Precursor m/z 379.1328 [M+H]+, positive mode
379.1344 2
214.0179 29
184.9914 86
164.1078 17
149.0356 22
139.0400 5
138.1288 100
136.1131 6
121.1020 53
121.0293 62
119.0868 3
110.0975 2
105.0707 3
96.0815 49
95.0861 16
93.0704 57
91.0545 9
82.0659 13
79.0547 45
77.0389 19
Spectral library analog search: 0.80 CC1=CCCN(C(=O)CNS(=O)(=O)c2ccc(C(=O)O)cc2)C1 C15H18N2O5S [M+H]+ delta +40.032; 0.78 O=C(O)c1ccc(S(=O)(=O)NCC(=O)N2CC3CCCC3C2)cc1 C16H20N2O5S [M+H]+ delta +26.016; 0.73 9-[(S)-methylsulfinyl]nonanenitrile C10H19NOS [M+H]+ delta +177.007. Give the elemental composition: C18H22N2O5S. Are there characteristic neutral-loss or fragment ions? 77.0389 = phenyl. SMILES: O=C(O)c1ccc(S(=O)(=O)NCC(=O)N2C3CCC2CC2(CC2)C3)cc1. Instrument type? Bruker timsTOF Pro 2. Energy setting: 40 eV. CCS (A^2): 193.2.
